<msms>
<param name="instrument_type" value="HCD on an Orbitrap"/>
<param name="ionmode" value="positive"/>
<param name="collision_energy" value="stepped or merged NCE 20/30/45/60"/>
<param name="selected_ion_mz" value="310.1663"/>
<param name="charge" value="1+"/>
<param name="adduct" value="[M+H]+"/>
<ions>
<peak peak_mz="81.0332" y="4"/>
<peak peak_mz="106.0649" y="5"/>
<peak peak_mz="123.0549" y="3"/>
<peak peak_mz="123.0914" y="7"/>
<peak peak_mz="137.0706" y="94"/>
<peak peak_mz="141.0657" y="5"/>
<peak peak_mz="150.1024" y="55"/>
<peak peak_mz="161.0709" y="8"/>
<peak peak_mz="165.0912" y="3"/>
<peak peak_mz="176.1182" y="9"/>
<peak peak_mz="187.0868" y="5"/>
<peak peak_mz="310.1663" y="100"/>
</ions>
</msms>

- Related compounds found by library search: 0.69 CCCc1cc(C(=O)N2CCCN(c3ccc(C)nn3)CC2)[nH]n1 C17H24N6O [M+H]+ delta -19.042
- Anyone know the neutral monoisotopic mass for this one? 309.1590
- So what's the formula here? C17H19N5O
- Assign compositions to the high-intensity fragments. 176.1182 C10H14N3+, 161.0709 C9H9N2O+, 150.1024 C8H12N3+, 137.0706 C7H9N2O+
- Ring/double-bond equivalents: 11
- Report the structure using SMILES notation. Cc1nn(C)c(C)c1C(=O)N1CC(n2cnc3ccccc32)C1
